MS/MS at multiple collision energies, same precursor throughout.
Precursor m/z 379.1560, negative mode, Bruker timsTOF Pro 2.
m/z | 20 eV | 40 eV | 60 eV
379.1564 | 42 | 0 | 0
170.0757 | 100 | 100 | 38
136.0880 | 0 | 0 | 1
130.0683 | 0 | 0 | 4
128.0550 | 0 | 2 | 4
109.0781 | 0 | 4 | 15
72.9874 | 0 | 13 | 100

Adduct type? [M-H]-. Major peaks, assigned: 170.0757 C7H12N3S-, 109.0781 C6H9N2-. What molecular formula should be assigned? C16H24N6O3S. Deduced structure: CC(C)CCc1nnc(NC(=O)NC2(c3nc(C)no3)CCOCC2)s1.
